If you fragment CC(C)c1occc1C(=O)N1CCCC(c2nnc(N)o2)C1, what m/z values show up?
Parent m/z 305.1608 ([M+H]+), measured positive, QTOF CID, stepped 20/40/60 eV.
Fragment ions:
79.0546	6 C6H7+
81.0702	5 C6H9+
91.0547	2 C7H7+
94.0416	3 C4H4N3+
109.0286	2
109.0652	3 C7H9O+
122.0369	3
137.0606	100 C8H9O2+
195.0885	5 C8H11N4O2+
305.1616	23 C15H21N4O3+
